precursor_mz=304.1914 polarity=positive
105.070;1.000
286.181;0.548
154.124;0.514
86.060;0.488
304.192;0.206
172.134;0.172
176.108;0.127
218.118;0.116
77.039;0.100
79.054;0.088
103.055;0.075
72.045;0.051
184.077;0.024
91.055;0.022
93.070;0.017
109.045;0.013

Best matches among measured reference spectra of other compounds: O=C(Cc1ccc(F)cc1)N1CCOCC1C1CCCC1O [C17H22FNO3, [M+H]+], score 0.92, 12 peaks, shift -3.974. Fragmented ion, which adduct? [M+H]+. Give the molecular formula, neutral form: C18H25NO3. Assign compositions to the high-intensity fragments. 286.181 C18H24NO2+; 218.118 C13H16NO2+; 176.108 C11H14NO+; 172.134 C9H18NO2+; 154.124 C9H16NO+; 105.070 C8H9+; 86.060 C4H8NO+; 77.039 C6H5+. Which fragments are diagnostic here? 77.039 = phenyl. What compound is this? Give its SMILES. Cc1ccccc1CC(=O)N1CCOCC1C1CCCC1O. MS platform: Bruker timsTOF Pro 2. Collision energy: 20/40/60 eV combined. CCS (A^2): 170.2.
